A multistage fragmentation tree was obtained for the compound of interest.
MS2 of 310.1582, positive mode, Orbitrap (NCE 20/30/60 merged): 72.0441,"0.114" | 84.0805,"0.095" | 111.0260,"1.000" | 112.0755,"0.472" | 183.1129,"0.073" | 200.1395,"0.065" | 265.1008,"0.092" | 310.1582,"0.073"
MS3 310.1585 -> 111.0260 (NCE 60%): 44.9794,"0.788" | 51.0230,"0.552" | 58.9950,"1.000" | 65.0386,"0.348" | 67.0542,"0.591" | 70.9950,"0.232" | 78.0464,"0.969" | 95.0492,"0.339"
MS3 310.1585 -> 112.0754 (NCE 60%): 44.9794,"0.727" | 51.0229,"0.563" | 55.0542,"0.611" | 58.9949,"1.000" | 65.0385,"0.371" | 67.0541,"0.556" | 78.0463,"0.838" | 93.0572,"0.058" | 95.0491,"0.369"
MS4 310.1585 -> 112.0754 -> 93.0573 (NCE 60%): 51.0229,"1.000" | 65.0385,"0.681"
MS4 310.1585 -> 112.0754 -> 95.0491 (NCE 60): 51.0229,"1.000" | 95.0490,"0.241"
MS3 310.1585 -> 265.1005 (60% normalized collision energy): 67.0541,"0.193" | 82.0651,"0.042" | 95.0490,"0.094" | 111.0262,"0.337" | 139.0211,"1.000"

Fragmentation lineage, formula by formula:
C15H24N3O2S+ -(C9H17N3O2)-> C6H7S+
C15H24N3O2S+ -(C9H14N2OS)-> C6H10NO+ -(H3O)-> C6H7N+
C15H24N3O2S+ -(C9H14N2OS)-> C6H10NO+ -(H3N)-> C6H7O+
C15H24N3O2S+ -(C2H7N)-> C13H17N2O2S+
1. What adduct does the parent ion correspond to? [M+H]+
2. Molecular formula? C15H23N3O2S
3. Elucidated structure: C(=O)(NCc1ccc(C)s1)C1CCN(C(=O)N(C)C)CC1
